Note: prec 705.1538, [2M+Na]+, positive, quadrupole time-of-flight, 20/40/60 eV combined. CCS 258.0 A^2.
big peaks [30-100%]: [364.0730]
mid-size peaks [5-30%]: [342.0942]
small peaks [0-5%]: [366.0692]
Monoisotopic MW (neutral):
341.0834
Give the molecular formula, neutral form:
C17H15N3O3S
